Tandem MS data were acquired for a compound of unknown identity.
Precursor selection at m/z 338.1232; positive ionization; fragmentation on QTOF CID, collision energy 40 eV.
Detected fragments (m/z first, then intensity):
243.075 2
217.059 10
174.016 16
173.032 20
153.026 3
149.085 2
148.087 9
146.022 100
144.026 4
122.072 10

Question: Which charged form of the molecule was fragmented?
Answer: [M+H]+
Question: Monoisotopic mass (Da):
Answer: 337.1150
Question: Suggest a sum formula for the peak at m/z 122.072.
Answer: C6H8N3+
Question: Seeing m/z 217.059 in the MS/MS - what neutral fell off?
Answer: C6H7N3
Question: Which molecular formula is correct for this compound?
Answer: C15H14F3N5O
Question: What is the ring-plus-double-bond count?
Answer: 10
Question: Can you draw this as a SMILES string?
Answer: O=C(c1ncccc1C(F)(F)F)N1CCN(c2cnccn2)CC1
